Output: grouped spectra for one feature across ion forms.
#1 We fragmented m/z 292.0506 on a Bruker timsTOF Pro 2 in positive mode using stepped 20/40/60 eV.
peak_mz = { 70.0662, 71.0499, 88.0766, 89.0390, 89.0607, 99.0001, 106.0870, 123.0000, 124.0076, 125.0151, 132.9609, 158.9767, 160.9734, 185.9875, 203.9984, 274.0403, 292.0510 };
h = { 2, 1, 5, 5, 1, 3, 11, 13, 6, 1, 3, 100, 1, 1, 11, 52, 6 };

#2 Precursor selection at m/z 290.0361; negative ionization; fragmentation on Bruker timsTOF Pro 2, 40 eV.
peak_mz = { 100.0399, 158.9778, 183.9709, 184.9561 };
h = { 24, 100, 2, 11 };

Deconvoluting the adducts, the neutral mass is 291.0433 from 292.0506 as [M+H]+; 291.0434 from 290.0361 as [M-H]-.
What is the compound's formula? C12H15Cl2NO3. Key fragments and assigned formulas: from the [M+H]+ precursor, 274.0403 C12H14Cl2NO2+; 203.9984 C8H8Cl2NO+; 158.9767 C7H5Cl2+; 123.0000 C7H4Cl+; 106.0870 C4H12NO2+. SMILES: CC(CO)(CO)NC(=O)Cc1cccc(Cl)c1Cl.
